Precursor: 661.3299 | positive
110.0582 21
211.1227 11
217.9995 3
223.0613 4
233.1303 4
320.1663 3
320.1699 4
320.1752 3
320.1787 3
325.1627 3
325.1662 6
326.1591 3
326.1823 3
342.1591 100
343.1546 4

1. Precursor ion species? [2M+Na]+
2. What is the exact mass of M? 319.1696
3. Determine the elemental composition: C17H22FN3O2
4. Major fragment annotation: 342.1591 C17H22FN3NaO2+; 110.0582 C4H9NNaO+
5. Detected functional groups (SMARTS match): amide, tertiary amine, benzene ring, aryl fluoride
6. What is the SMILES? Cc1ccc(F)cc1NC(=O)C(C)N(C)Cc1c(C)noc1C
7. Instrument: Bruker timsTOF Pro 2
8. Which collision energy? stepped 20/40/60 eV
9. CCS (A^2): 241.0
